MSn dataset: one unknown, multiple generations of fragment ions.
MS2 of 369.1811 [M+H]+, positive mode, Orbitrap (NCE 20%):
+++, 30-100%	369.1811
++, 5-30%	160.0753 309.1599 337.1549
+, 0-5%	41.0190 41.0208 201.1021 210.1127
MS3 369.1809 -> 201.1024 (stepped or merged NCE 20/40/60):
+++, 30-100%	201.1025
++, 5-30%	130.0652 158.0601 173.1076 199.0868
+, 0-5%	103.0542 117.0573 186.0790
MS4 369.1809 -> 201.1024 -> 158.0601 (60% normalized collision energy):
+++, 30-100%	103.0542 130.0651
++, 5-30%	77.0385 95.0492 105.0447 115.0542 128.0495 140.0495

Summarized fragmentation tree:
C21H25N2O4+ -(C9H12O3)-> C12H13N2O+ -(C2H5N)-> C10H8NO+
Formula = C21H24N2O4
Name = Mitraphylline
Smiles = COC(=O)C1=COC(C)C2CN3CCC4(C(=O)Nc5ccccc54)C3CC12
